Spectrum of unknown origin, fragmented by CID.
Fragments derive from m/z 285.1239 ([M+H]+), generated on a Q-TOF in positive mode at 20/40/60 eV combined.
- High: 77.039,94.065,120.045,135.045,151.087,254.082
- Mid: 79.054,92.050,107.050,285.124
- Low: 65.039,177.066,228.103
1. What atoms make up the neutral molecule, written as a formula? C16H16N2O3
2. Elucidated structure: CNC(=O)c1cccc(NC(=O)c2cc(C)ccc2O)c1
